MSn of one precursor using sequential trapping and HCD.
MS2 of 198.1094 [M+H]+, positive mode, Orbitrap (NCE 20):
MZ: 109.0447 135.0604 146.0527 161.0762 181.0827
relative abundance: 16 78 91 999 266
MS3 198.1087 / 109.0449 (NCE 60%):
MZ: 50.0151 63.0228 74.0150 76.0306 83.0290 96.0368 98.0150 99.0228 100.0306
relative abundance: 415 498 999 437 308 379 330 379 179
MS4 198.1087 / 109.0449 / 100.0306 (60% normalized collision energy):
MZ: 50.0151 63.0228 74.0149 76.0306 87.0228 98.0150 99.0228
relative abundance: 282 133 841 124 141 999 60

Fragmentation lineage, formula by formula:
C11H14F2N+, minus C4H8FN gives C7H6F+
Q: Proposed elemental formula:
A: C11H13F2N
Q: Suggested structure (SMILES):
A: NCC(=CF)CCc1ccc(F)cc1
Q: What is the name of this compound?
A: Mofegiline
